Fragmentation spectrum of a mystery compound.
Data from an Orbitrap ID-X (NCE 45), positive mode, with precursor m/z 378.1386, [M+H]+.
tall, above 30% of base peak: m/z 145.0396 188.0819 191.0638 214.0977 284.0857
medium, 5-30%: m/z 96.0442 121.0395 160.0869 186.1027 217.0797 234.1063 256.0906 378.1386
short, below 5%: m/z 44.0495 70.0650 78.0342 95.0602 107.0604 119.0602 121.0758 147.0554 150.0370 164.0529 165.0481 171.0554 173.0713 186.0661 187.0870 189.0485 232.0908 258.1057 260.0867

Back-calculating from [M+H]+, 378.1386 - 1.0073 yields a neutral mass of 377.1313 Da.
There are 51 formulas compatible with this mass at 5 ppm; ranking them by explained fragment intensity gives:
C20H19N5OS +0.8 ppm, 100%
C17H20FN5O2S -2.3 ppm, 100%
C18H24N3O2PS -3.6 ppm, 100%
C19H24ClN3OS -4.1 ppm, 100%
C19H21ClFN3O2 +1.8 ppm, 98%
Equal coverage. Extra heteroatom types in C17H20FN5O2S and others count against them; C20H19N5OS stands (+0.8 ppm, RDBE 14).
Interpretation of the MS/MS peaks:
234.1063 C12H16N3S+, loss of C8H4N2O
217.0797 C12H13N2S+, loss of C8H7N3O
214.0977 C12H12N3O+, loss of C8H8N2S
191.0638 C10H11N2S+, loss of C10H9N3O
188.0819 C10H10N3O+, loss of C10H10N2S
186.1027 C11H12N3+, loss of C9H8N2OS
160.0869 C9H10N3+, loss of C11H10N2OS
150.0370 C8H8NS+, loss of C12H12N4O
145.0396 C8H5N2O+, loss of C12H15N3S
Annotation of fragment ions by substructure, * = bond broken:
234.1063 *N1CCN(c2nc3c(C)cccc3s2)CC1
217.0797 *CCN(CC*)c1nc2c(C)cccc2s1
214.0977 *CCN(CC*)c1cc(=O)n2ccccc2n1
150.0370 *c1nc2c(C)cccc2s1
So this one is 2-[4-(4-methyl-1,3-benzothiazol-2-yl)piperazin-1-yl]-4H-pyrido[1,2-a]pyrimidin-4-one, C20H19N5OS, with SMILES Cc1cccc2sc(N3CCN(c4cc(=O)n5ccccc5n4)CC3)nc12.
